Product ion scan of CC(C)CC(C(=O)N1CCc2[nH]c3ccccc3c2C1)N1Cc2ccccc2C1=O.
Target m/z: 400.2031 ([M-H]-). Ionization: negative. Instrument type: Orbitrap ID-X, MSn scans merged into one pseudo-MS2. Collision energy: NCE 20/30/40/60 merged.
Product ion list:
|m/z|Abund|Ion|
|:---|:---|:---|
|41.9982|44.3|CNO-|
|114.0918|2.2|C6H12NO-|
|129.0579|15.7|C9H7N-|
|130.0656|100.0|C9H8N-|
|131.0370|2.8|C8H5NO-|
|132.0447|4.5|C8H6NO-|
|142.0650|10.0|C10H8N-|
|144.0447|25.2|C9H6NO-|
|159.0919|65.8|C10H11N2-|
|171.0684|4.9|C11H9NO-|
|185.0707|7.1|C11H9N2O-|
|214.1228|91.7|C14H16NO-|
|227.1170|2.2|C14H15N2O-|
|245.1276|27.6|C14H17N2O2-|
|257.1276|2.7|C15H17N2O2-|
|400.2008|31.4|C25H26N3O2-|
